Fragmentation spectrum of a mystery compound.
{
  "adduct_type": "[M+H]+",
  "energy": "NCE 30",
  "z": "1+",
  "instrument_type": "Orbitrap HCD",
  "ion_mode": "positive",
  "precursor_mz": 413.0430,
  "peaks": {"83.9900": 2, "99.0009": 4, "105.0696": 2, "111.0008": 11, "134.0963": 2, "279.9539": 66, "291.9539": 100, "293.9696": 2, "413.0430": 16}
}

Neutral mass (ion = [M+H]+): 413.0430 - 1.0073 = 412.0357 Da.
Allowing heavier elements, C19H17BrN4S fits at 0.0 ppm (RDBE 13).
The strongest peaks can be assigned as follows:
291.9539 C11H7BrN3S+, loss of C8H11N
279.9539 C10H7BrN3S+, loss of C9H11N
Observed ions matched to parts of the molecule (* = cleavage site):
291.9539 *Cc1cn2c(-c3ccc(Br)cc3)nnc2s1
279.9539 *c1cn2c(-c3ccc(Br)cc3)nnc2s1
Our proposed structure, Brc1ccc(-c2nnc3sc(CNCCc4ccccc4)cn23)cc1, matches the formula C19H17BrN4S.
